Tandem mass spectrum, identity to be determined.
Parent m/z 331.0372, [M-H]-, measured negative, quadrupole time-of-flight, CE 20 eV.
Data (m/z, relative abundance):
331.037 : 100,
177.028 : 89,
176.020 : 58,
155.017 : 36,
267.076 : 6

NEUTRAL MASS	332.0442
FORMULA	C13H11F3N2O3S
SMILES	O=c1[nH]cc(C(F)(F)F)cc1NS(=O)(=O)Cc1ccccc1
NAME	N-[2-oxo-5-(trifluoromethyl)-1,2-dihydropyridin-3-yl]-1-phenylmethanesulfonamide
